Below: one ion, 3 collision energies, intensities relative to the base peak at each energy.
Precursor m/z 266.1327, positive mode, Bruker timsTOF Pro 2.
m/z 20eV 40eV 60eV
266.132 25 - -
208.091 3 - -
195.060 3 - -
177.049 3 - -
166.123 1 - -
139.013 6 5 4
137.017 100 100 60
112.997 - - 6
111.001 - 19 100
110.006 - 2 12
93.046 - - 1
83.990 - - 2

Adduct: [M+H]+
Fragments: 137.017 C6H5N2S+
Formula: C13H19N3OS
Smiles: C1(N(CCCCO)Cc2cn3ccsc3n2)CC1
